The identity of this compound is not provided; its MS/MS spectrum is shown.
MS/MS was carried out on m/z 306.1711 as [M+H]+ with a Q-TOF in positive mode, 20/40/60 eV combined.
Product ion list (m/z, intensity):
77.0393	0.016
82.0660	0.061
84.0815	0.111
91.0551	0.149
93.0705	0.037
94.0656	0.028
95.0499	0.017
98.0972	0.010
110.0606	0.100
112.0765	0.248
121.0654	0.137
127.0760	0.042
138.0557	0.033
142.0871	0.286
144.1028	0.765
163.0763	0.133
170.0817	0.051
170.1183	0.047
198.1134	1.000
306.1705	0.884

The [M+H]+ assignment implies a neutral mass of 306.1711 - 1.0073 = 305.1638 Da.
Candidate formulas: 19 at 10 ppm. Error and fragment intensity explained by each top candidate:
C17H23NO4 +3.7 ppm, 100%
C11H24N5O3P +7.0 ppm, 96%
C10H20FN7O3 +8.7 ppm, 96%
Fragment-based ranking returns C17H23NO4; error = +3.7 ppm, RDBE = 7.
Identify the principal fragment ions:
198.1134 C10H16NO3+, loss of C7H8O
163.0763 C10H11O2+, loss of C7H13NO2
144.1028 C7H14NO2+, loss of C10H10O2
142.0871 C7H12NO2+, loss of C10H12O2
121.0654 C8H9O+, loss of C9H15NO3
112.0765 C6H10NO+, loss of C11H14O3
91.0551 C7H7+, loss of C10H17NO4
The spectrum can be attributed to methyl 1-[3-(4-methylphenoxy)propanoyl]piperidine-4-carboxylate, C17H23NO4, COC(=O)C1CCN(C(=O)CCOc2ccc(C)cc2)CC1.
